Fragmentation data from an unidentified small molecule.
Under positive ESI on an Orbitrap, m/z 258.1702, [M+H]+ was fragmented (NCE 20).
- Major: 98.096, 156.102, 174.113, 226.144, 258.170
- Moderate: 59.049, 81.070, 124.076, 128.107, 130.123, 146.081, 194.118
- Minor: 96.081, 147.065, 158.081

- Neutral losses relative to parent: CH4O (methanol) to 226.144
- What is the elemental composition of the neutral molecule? C13H23NO4
- Inferred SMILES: O=C(C(CC)C(=O)OC)N1CCC(C)C(OC)C1
